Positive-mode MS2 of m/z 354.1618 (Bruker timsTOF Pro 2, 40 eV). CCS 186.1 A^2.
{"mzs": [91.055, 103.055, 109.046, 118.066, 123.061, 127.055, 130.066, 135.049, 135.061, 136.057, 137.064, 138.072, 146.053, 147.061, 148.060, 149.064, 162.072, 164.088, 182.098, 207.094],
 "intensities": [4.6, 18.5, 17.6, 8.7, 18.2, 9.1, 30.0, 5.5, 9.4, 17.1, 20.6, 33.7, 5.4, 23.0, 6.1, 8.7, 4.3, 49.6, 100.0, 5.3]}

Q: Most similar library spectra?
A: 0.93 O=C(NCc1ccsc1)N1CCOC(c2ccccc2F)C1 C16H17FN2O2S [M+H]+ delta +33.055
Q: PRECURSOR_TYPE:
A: [M+H]+
Q: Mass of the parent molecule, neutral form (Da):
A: 353.1540
Q: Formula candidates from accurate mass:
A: C20H20FN3O2 (+1.6 ppm), C15H29ClNO4P (+6.4 ppm), C13H25FN3O5P (+8.3 ppm); 56 CHNOPSFCl formulas within 10 ppm
Q: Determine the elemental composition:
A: C20H20FN3O2
Q: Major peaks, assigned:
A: 182.098 C10H13FNO+; 164.088 C10H11FN+; 147.061 C10H8F+; 138.072 C8H9FN+; 137.064 C8H8FN+; 136.057 C8H7FN+; 123.061 C8H8F+; 109.046 C7H6F+
Q: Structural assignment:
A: CC(NC(=O)N1CCOC(c2cccc(F)c2)C1)c1cccc(C#N)c1
